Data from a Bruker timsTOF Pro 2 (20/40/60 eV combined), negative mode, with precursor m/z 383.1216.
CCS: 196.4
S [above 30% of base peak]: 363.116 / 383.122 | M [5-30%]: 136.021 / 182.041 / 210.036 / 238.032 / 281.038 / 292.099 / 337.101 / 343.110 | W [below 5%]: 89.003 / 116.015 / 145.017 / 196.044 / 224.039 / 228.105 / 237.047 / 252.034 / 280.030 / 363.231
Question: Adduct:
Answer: [M-H]-
Question: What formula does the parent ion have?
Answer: C21H17F2N2O3-
Question: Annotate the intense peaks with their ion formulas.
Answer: 363.116 C21H16FN2O3-, 281.038 C15H6FN2O3-, 210.036 C13H5FNO-
Question: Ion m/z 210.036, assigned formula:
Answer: C13H5FNO-
Question: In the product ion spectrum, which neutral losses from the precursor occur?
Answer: FH (hydrogen fluoride) to 363.116
Question: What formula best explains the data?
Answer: C21H18F2N2O3
Question: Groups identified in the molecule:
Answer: amide; imide; benzene ring; aryl fluoride
Question: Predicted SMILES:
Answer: O=C(Nc1ccc(F)cc1F)c1ccc2c(c1)C(=O)N(C1CCCCC1)C2=O
